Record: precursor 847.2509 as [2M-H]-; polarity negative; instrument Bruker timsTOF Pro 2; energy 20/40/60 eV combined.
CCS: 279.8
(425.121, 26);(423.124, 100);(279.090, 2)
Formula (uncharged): C22H21ClN4O3
Calculated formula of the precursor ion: C44H41Cl2N8O6-
